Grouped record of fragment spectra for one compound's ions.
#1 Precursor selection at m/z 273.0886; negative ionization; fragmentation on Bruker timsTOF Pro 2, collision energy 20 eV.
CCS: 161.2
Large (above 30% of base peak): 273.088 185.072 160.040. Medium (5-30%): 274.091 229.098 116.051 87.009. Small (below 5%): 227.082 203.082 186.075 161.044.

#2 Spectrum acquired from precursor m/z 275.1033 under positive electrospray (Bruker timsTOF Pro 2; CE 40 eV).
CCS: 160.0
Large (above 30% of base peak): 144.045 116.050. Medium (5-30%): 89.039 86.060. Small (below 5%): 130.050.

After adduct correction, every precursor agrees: 274.0959 from 273.0886 as [M-H]-, 274.0960 from 275.1033 as [M+H]+.
Suggest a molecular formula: C14H14N2O4
Main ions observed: from the [M+H]+ precursor, 144.045 C9H6NO+, 130.050 C5H8NO3+, 116.050 C8H6N+, 86.060 C4H8NO+
Predicted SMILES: OC(=O)C1CN(C(=O)c2cc3ccccc3[nH]2)CCO1
